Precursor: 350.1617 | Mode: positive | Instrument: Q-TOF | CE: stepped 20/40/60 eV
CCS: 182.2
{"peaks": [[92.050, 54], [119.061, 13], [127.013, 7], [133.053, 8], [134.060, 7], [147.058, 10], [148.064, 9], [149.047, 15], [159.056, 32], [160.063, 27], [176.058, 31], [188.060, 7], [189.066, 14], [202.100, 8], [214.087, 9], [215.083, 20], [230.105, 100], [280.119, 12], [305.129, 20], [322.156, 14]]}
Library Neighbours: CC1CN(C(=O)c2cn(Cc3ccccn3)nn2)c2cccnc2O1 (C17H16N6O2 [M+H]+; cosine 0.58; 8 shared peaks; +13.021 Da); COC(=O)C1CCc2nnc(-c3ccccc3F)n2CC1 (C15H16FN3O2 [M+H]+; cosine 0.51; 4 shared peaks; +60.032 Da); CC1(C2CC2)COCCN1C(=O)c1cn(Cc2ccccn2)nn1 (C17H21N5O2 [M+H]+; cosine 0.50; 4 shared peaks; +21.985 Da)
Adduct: [M+H]+
Neutral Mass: 349.1539
Formula: C19H19N5O2
Groups: amide, benzene ring, pyridine
Smiles: CCC1CN(C(=O)c2cn(Cc3ccccn3)nn2)c2ccccc2O1
